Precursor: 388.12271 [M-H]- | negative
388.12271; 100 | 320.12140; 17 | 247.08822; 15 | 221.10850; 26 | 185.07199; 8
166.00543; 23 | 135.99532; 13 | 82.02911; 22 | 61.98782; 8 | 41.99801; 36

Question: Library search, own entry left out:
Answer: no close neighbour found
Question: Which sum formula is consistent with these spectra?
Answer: C20H21ClFN3O2
Question: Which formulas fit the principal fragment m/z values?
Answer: 185.07199 C11H9N2O-, 41.99801 CNO-
Question: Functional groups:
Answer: lactam, urea, benzene ring, aryl fluoride, aryl chloride
Question: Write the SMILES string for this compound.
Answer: C1(CNC(=O)NCc2ccc(Cl)cc2)CC(=O)N(Cc2ccc(F)cc2)C1
Question: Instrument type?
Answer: Orbitrap ID-X
Question: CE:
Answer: merged NCE 20/30/60
